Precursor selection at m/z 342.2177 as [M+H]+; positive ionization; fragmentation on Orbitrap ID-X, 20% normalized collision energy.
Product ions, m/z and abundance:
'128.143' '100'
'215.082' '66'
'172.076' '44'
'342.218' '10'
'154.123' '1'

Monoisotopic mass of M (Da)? 341.2103. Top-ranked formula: C20H27N3O2. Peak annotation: 215.082 C12H11N2O2+; 172.076 C11H10NO+; 128.143 C8H18N+. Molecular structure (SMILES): c1ccc2c(c1)cc(CNC(=O)N1CCCC(C(C)C)C1)c(=O)n2C.
